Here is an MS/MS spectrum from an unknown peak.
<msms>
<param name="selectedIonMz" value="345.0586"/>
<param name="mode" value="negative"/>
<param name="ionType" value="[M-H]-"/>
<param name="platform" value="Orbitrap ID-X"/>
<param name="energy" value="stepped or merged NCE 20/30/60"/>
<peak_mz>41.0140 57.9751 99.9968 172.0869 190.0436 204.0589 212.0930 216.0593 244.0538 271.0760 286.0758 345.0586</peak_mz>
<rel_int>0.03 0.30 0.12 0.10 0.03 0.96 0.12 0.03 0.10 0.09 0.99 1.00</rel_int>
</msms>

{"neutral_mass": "346.0671", "precursor_ion": "C14H13N6OS2-", "fragments": "244.0538 C12H10N3OS-; 204.0589 C10H10N3S-; 172.0869 C10H10N3-; 99.9968 C2H2N3S-; 57.9751 CNS-", "formula": "C14H14N6OS2", "rdbe": "11", "groups": "amide, thioether, benzene ring", "smiles": "c1(NC(=O)CSc2nnc(Cc3ccccc3)n2C)nncs1"}
